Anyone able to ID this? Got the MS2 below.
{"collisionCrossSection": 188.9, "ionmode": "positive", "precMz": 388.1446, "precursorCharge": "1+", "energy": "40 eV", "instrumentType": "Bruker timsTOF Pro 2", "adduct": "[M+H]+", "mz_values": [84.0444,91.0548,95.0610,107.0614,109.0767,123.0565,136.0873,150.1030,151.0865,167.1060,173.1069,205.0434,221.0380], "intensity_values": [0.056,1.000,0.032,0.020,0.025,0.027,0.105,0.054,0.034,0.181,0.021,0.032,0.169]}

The [M+H]+ assignment implies a neutral mass of 388.1446 - 1.0073 = 387.1373 Da.
Elemental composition C18H21N5O3S (+2.1 ppm, RDBE 11), picked from 111 formulas within 10 ppm.
My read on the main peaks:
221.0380 C10H9N2O2S+, loss of C8H13N3O
150.1030 C8H12N3+, loss of C10H10N2O3S
136.0873 C7H10N3+, loss of C11H12N2O3S
91.0548 C7H7+, loss of C11H15N5O3S; benzyl/tropylium
84.0444 C4H6NO+, loss of C14H16N4O2S
Fragment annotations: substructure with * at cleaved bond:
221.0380 *S(=O)(=O)c1cnn(Cc2ccccc2)c1
91.0548 *Cc1ccccc1
84.0444 *NC1CCOC1*
Note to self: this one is C1(c2cnn(C)c2)OCCC1NS(=O)(=O)c1cnn(Cc2ccccc2)c1, C18H21N5O3S.
